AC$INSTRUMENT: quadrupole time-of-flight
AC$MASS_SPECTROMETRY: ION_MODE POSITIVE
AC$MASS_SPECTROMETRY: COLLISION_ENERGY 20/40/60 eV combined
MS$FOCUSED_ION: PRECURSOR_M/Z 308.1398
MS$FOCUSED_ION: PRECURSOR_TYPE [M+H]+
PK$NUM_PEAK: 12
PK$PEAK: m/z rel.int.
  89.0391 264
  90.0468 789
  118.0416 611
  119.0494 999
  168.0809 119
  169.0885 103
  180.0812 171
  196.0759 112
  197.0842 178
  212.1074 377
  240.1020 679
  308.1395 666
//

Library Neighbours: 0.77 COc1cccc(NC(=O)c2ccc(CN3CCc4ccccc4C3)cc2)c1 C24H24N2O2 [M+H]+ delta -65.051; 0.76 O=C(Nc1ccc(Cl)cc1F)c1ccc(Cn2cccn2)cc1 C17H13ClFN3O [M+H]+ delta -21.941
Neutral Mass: 307.1321
Formula: C18H17N3O2
Fragments: 240.1020 C15H14NO2+, 212.1074 C14H14NO+, 119.0494 C8H7O+, 90.0468 C7H6+, 89.0391 C7H5+
Smiles: c1(C(=O)Nc2cccc(OC)c2)ccc(Cn2ccnc2)cc1
Name: 4-[(1H-imidazol-1-yl)methyl]-N-(3-methoxyphenyl)benzamide
